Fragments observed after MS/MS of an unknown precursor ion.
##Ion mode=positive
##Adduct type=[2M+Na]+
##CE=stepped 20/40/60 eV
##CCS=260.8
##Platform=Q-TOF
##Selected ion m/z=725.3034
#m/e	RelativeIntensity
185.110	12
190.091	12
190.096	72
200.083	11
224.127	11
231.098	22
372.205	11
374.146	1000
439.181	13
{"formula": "C20H21N3O3", "smiles": "COC1CC(c2ncc[nH]2)N(C(=O)COc2ccc3ccccc3c2)C1", "name": "1-[(4R)-2-(1H-imidazol-2-yl)-4-methoxypyrrolidin-1-yl]-2-(naphthalen-2-yloxy)ethan-1-one"}
